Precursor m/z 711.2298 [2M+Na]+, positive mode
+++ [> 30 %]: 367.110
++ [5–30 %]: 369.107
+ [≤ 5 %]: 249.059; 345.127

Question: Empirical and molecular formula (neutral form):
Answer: C18H20N2O3S
Question: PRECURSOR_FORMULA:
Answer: C36H40N4NaO6S2+
Question: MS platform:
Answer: Bruker timsTOF Pro 2
Question: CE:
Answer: 40 eV
Question: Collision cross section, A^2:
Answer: 267.8
